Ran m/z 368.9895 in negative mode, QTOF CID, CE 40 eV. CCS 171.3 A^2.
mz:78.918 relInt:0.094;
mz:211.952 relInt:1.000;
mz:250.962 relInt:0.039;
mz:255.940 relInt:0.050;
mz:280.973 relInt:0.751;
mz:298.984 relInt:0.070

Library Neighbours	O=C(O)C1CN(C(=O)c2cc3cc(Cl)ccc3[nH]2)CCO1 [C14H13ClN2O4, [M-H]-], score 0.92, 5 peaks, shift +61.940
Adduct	[M-H]-
Neutral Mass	369.9964
Formula	C14H12BrFN2O4
Smiles	O=C(O)C1CN(C(=O)c2cc3c(F)cc(Br)cc3[nH]2)CCO1
